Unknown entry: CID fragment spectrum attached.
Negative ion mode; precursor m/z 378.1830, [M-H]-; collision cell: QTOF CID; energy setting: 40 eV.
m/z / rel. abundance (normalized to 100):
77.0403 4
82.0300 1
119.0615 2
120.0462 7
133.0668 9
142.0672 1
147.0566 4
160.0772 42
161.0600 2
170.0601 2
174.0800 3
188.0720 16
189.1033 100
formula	C22H25N3O3
smiles	Cc1cc(NC(=O)CCCNC(=O)c2ccccc2)ccc1N1CCCC1=O
